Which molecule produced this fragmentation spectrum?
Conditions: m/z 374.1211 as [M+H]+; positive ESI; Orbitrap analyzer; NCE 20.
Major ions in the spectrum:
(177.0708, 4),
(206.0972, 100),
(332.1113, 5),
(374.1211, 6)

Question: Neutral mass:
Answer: 373.1148
Question: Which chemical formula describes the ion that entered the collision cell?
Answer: C20H21FNO3S+
Question: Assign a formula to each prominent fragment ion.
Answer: 332.1113 C18H19FNO2S+; 206.0972 C12H13FNO+; 177.0708 C11H10FO+
Question: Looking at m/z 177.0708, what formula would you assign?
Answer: C11H10FO+
Question: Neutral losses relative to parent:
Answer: C2H2O (ketene) to 332.1113
Question: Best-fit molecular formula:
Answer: C20H20FNO3S
Question: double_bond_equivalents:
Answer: 11
Question: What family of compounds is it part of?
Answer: Organoheterocyclic compounds > Thienopyridines
Question: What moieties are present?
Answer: ester, ketone, tertiary amine, benzene ring, thiophene, aryl fluoride
Question: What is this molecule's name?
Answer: Prasugrel
Question: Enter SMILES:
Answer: CC(=O)Oc1cc2c(s1)CCN(C(C(=O)C1CC1)c1ccccc1F)C2
